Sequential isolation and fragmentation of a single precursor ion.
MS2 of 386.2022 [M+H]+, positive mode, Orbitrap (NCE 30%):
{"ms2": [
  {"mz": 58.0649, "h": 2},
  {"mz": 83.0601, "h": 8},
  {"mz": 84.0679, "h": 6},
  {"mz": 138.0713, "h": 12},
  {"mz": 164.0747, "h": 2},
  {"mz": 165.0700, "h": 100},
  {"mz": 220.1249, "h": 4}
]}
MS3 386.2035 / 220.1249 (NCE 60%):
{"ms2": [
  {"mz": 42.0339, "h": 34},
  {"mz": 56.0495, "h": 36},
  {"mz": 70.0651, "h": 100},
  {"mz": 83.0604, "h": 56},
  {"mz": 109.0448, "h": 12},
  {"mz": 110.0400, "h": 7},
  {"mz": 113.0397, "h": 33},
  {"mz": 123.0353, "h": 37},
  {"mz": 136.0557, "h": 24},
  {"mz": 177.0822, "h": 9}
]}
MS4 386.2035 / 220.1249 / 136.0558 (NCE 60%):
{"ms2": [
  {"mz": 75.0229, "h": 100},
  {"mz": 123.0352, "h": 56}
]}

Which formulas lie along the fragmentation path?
C25H25FN3+, minus C13H10 gives C12H15FN3+, minus C4H8N2 gives C8H7FN+
Molecular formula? C25H24FN3. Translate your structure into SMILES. CC(=NN1CCN(C2c3ccccc3-c3ccccc32)CC1)c1ccc(F)cc1.
